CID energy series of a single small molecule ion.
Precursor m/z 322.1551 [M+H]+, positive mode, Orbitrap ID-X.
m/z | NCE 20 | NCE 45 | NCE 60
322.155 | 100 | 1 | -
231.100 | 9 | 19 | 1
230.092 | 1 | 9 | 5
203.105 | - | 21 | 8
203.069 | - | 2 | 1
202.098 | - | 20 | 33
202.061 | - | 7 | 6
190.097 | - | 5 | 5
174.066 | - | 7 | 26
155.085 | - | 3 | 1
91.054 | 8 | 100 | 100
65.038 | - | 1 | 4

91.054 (C7H7+) becomes the base peak at high energy, while 322.155 (C19H20N3O2+) holds that role at low energy.
Formula: C19H19N3O2
Smiles: CCn1ccnc(Nc2ccc(OCc3ccccc3)cc2)c1=O
